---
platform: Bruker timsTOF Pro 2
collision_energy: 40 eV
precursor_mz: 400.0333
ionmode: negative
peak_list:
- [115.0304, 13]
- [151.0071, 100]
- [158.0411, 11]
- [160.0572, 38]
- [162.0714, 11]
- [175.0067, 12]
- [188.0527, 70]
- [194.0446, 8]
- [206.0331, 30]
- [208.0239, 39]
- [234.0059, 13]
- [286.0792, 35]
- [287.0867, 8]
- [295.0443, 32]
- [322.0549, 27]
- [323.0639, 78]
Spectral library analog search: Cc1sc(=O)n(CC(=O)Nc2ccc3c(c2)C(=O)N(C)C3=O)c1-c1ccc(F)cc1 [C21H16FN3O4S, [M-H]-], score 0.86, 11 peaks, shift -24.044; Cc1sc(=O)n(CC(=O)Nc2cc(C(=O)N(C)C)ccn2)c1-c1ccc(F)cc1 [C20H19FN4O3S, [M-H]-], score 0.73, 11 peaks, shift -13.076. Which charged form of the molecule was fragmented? [M-H]-. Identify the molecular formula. C19H13ClFN3O2S. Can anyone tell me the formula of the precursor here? C19H12ClFN3O2S-. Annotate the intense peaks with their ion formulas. 323.0639 C18H12FN2OS-; 208.0239 C10H7FNOS-; 194.0446 C10H9FNS-; 175.0067 C9H4ClN2-; 151.0071 C7H4ClN2-; 115.0304 C7H3N2-. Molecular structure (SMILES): c1cc(C#N)c(Cl)cc1NC(=O)Cn1c(-c2ccc(F)cc2)c(C)sc1=O.
